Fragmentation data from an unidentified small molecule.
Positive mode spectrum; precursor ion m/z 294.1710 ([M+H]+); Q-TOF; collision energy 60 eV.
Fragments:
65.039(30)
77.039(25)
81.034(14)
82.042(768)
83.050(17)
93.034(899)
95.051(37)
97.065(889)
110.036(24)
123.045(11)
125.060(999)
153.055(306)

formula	C16H23NO4
groups	ester; methoxy; tertiary amine; furan
smiles	COC(=O)c1oc(CN(CC2CCOC2)C2CC2)cc1C
